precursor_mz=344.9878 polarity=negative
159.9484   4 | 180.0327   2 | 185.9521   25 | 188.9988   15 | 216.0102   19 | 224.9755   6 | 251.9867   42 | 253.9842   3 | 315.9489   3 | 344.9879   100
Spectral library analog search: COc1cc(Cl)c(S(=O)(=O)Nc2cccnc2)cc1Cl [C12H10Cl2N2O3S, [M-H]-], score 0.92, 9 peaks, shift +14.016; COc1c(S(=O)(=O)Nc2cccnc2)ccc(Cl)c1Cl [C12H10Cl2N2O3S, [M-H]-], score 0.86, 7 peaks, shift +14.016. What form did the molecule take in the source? [M-H]-. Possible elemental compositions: C7H15ClF3N2O2PS2 (-0.7 ppm), C13H12Cl2N2O3S (+1.5 ppm), C10H8FN4O5PS (+4.0 ppm), C16H4F2O7 (+7.4 ppm), C8H10Cl2F2N6OS (-9.0 ppm); 142 CHNOPSFCl formulas within 10 ppm. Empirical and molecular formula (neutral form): C13H12Cl2N2O3S. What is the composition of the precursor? C13H11Cl2N2O3S-. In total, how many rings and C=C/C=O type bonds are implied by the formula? 8. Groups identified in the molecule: sulfonamide; benzene ring; pyridine; aryl chloride. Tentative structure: CCOc1cc(Cl)c(S(=O)(=O)Nc2cccnc2)cc1Cl. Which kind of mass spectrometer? Bruker timsTOF Pro 2. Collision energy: stepped 20/40/60 eV. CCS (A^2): 173.3.
